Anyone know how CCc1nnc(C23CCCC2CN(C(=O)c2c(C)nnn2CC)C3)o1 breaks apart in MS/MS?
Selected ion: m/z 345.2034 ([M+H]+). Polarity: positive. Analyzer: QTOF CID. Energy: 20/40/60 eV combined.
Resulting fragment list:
345.2041:100 "C17H25N6O2+", 110.0608:19, 82.0292:9 "C4H4NO+", 84.0448:5, 234.1250:5 "C12H16N3O2+", 110.0972:4 "C7H12N+", 206.1297:4 "C11H16N3O+", 208.1454:4 "C11H18N3O+", 179.1192:4 "C10H15N2O+", 108.0812:3 "C7H10N+", 138.0672:3 "C6H8N3O+", 317.1981:3, 189.1033:2 "C11H13N2O+", 81.0706:2 "C6H9+", 93.0702:2 "C7H9+"
Collision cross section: 182.4
